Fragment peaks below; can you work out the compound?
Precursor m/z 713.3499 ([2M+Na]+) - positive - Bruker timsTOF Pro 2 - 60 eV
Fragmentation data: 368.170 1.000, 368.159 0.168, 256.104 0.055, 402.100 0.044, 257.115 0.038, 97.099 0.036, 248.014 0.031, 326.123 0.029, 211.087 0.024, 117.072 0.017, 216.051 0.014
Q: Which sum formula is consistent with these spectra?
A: C17H23N5O3
Q: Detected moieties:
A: amide
Q: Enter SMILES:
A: N(C(=O)c1cnc(C)cn1)C(c1nc(C(C)C)no1)C1CCOCC1
Q: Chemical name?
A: 5-methyl-N-[(oxan-4-yl)[3-(propan-2-yl)-1,2,4-oxadiazol-5-yl]methyl]pyrazine-2-carboxamide
